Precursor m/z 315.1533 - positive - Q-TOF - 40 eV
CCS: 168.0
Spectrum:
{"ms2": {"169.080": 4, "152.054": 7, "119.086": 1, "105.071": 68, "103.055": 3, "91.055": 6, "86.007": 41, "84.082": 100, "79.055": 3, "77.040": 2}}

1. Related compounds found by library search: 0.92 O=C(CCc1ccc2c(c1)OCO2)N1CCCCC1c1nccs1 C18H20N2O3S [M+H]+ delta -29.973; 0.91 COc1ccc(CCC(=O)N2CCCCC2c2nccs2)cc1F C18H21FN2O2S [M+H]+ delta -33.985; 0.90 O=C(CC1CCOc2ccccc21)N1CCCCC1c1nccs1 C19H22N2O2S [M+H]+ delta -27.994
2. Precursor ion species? [M+H]+
3. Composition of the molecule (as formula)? C18H22N2OS
4. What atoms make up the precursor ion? C18H23N2OS+
5. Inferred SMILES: CC(CC(=O)N1CCCCC1c1nccs1)c1ccccc1
